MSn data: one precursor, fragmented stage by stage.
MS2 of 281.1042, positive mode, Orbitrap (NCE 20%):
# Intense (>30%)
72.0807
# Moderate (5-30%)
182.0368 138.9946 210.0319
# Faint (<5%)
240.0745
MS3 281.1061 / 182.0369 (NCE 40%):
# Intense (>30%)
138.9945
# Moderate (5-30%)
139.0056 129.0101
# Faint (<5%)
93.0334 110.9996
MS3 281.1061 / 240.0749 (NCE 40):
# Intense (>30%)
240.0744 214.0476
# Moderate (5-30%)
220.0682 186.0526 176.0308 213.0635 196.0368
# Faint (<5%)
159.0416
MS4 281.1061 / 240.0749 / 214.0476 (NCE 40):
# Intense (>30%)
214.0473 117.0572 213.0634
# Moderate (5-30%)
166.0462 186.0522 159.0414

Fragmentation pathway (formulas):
C14H18ClN2O2+, minus C5H9NO gives C9H9ClNO+
{"adduct": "[M+H]+", "formula": "C14H17ClN2O2", "smiles": "O=C(C(C)NC(=O)c1ccc(Cl)cc1)N1CCCC1"}
